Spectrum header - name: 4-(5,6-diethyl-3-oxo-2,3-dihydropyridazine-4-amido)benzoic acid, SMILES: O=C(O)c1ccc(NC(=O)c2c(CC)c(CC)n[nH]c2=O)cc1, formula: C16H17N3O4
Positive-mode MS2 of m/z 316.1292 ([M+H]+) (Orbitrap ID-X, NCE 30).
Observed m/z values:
95.049 3 C6H7O+
120.044 60 C7H6NO+
179.082 4 C9H11N2O2+
197.092 100
298.119 9 C16H16N3O3+
